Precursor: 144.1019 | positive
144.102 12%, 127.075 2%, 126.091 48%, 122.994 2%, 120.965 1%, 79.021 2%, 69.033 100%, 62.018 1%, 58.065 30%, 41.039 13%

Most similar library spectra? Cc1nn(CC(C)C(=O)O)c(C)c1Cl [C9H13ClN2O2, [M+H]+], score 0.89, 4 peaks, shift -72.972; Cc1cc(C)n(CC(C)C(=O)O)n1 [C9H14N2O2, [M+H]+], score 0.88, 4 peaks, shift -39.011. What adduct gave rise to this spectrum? [M+H]+. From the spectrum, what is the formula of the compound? C7H13NO2. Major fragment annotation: 126.091 C7H12NO+; 69.033 C4H5O+; 58.065 C3H8N+. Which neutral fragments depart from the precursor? H2O (water) to 126.091. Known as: N-(2-Hydroxypropyl)methacrylamide. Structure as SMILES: C=C(C)C(=O)NCC(C)O. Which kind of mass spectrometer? Orbitrap ID-X. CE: 15% (normalized).
